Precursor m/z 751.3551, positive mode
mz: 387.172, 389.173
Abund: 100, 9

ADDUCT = [2M+Na]+
FORMULA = C19H28N2O3S
SMILES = Cc1ccc(C2CC(C)N(C(=O)NCC3CCCCS3(=O)=O)C2)cc1
INSTRUMENT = Bruker timsTOF Pro 2
COLLISION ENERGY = 40 eV
CCS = 277.3
